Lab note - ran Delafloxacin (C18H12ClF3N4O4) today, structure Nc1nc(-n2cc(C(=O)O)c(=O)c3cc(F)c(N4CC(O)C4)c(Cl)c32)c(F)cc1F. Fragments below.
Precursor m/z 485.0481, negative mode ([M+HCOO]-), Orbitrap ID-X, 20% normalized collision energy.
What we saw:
257.036 12
293.012 100
301.052 20
319.062 10
339.068 42
363.052 9
375.045 24
383.058 26
403.064 33 C18H10F3N4O4-
419.034 30
439.041 20 C18H11ClF3N4O4-
